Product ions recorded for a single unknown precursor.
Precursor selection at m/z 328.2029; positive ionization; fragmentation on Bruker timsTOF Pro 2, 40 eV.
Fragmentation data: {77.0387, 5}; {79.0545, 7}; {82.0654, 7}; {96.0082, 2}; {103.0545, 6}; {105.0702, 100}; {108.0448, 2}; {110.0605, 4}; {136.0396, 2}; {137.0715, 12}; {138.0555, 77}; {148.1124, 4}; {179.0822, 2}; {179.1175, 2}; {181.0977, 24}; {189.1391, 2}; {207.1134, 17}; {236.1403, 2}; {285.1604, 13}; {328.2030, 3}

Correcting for [M+H]+, the parent compound comes out at 328.2029 - 1.0073 = 327.1956 Da.
Tolerance 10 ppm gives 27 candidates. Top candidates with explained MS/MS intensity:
C16H26FN3O3 -0.6 ppm, 95%
C17H30NO3P -2.2 ppm, 74%
C19H25N3O2 +2.9 ppm, 99%
C16H29N3O2S -7.4 ppm, 95%
Final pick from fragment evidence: C19H25N3O2, at +2.9 ppm, RDBE 9.
What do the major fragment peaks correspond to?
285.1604 C17H21N2O2+, loss of C2H5N
207.1134 C11H15N2O2+, loss of C8H11N
181.0977 C9H13N2O2+, loss of C10H13N
138.0555 C7H8NO2+, loss of C12H18N2
137.0715 C7H9N2O+, loss of C12H17NO
105.0702 C8H9+, loss of C11H17N3O2
79.0545 C6H7+, loss of C13H19N3O2
The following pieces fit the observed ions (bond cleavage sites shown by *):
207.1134 *CCN(CC*)C(=O)c1ncoc1C(C)C
138.0555 *C(=O)c1ncoc1C(C)C
137.0715 *CCN1CCN(C(*)=O)CC1
105.0702 *CCc1ccccc1
Compound: 1-(2-phenylethyl)-4-[5-(propan-2-yl)-1,3-oxazole-4-carbonyl]piperazine. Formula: C19H25N3O2. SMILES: CC(C)c1ocnc1C(=O)N1CCN(CCc2ccccc2)CC1.
